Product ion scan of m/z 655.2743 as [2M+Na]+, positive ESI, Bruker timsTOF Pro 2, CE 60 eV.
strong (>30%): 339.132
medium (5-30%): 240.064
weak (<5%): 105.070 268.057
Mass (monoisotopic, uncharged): 316.1423. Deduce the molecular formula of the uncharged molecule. C17H20N2O4. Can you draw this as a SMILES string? COc1cccc2c(C)c(C(=O)NCC(=O)N3CCCC3)oc12.
